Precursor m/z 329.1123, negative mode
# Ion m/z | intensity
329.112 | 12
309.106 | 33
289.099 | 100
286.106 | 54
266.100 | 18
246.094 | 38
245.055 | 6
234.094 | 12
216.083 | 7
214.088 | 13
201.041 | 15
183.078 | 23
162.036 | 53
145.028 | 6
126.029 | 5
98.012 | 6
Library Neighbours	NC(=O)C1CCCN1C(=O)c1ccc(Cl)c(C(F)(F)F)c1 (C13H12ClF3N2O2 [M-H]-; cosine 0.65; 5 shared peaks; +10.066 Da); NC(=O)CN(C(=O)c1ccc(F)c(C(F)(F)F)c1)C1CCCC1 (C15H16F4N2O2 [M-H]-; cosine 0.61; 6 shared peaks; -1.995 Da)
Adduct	[M-H]-
Neutral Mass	330.1191
Candidate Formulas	C15H17F3N2O3 (+1.4 ppm), C21H18N2S (+1.5 ppm), C14H22ClF3O3 (-4.2 ppm), C12H26O6S2 (+7.6 ppm), C11H13F3N8O (+9.5 ppm); 65 CHNOPSFCl formulas within 10 ppm
Formula	C15H17F3N2O3
Fragments	309.106 C15H15F2N2O3-; 289.099 C15H14FN2O3-; 286.106 C14H15F3NO2-; 266.100 C14H14F2NO2-; 246.094 C14H13FNO2-; 214.088 C13H12NO2-; 201.041 C9H6F3NO-; 183.078 C8H11N2O3-
Smiles	NC(=O)CN(C(=O)c1ccc(F)c(C(F)F)c1)C1CCOCC1
Instrument	Bruker timsTOF Pro 2
Collision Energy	20/40/60 eV combined
Ccs	182.1
